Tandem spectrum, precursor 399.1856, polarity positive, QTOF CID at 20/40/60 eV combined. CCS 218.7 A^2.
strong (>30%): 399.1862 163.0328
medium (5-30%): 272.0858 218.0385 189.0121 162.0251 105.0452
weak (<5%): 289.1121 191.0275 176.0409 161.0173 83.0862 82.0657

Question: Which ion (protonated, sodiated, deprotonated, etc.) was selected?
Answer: [M+H]+
Question: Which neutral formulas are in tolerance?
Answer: C21H26N4O2S (+1.7 ppm), C16H21F3N8O (-1.8 ppm), C21H23FN4O3 (+7.3 ppm), C26H26N2S (-8.4 ppm), C11H27F4N6O3P (-8.8 ppm); 103 CHNOPSFCl formulas within 10 ppm
Question: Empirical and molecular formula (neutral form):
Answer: C21H26N4O2S
Question: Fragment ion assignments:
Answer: 272.0858 C14H14N3OS+; 218.0385 C10H8N3OS+; 163.0328 C8H7N2S+
Question: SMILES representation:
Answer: O=C(CC1CCCC1)NC1CCN(C(=O)c2cnc(-c3ccncc3)s2)CC1
Question: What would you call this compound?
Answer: 2-cyclopentyl-N-{1-[2-(pyridin-4-yl)-1,3-thiazole-5-carbonyl]piperidin-4-yl}acetamide
